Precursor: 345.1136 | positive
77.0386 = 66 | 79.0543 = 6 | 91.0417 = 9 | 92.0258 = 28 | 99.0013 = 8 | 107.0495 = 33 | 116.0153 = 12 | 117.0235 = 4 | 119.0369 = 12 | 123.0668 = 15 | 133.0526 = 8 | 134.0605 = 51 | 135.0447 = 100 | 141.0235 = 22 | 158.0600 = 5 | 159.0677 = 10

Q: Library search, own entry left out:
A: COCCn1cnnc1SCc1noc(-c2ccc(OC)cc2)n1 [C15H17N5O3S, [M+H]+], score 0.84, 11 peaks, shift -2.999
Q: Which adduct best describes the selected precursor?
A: [M+H]+
Q: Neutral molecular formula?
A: C15H16N6O2S
Q: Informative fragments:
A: 77.0386 = phenyl
Q: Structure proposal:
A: COc1ccc(-c2nc(CSc3nnc(N)n3C3CC3)no2)cc1
Q: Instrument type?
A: Bruker timsTOF Pro 2
Q: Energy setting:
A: 60 eV
Q: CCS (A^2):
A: 181.9
